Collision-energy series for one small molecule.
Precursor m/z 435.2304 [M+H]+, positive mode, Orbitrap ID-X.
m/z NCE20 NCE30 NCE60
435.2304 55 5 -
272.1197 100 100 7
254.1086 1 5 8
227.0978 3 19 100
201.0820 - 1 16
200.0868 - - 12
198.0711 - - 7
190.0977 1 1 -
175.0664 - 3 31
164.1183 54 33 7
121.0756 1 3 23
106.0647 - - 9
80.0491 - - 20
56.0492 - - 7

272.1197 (C15H15FN3O+) dominates at low energy and 227.0978 (C14H12FN2+) at high energy.
{"fragments": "272.1197 C15H15FN3O+; 227.0978 C14H12FN2+; 201.0820 C12H10FN2+; 200.0868 C13H11FN+; 175.0664 C10H8FN2+; 164.1183 C9H14N3+; 121.0756 C7H9N2+; 80.0491 C5H6N+", "formula": "C24H27FN6O", "smiles": "O=C(c1cnn(-c2cccc(F)c2)c1C1CCNCC1)N1CCN(c2ccccn2)CC1", "name": "1-[1-(3-FLUOROPHENYL)-5-(PIPERIDIN-4-YL)-1H-PYRAZOLE-4-CARBONYL]-4-(PYRIDIN-2-YL)PIPERAZINE"}
